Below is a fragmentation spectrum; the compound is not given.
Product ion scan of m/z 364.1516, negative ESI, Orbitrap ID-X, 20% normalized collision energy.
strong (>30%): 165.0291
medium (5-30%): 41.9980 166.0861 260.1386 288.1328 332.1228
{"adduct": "[M-H]-", "precursor_ion": "C17H22N3O6-", "fragments": "41.9980 CNO-", "diagnostic_ions": "41.9980 = cyanate", "formula": "C17H23N3O6", "rdbe": "8", "smiles": "COC(=O)C(CC(C)C)NC(=O)CCNC(=O)c1ccc([N+](=O)[O-])cc1"}
